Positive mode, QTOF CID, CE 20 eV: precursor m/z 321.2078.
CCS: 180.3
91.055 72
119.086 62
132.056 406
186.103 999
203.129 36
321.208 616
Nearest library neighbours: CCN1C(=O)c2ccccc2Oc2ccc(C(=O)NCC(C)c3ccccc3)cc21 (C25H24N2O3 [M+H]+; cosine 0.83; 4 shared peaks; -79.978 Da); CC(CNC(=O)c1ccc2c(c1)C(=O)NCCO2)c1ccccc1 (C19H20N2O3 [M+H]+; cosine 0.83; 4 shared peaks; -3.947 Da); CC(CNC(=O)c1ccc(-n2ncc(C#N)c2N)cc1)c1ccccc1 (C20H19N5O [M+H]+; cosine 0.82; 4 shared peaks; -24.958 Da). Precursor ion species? [M+H]+. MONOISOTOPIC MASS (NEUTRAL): 320.2001. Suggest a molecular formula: C20H24N4. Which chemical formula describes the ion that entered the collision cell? C20H25N4+. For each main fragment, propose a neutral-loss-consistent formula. 203.129 C11H15N4+, 186.103 C11H12N3+, 132.056 C7H6N3+, 119.086 C9H11+, 91.055 C7H7+. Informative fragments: 91.055 = benzyl/tropylium. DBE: 11. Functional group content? secondary amine, nitrile, benzene ring, pyridine, piperidine. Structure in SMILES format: c1cc(C#N)cnc1N1CCC(NCC(C)c2ccccc2)CC1.
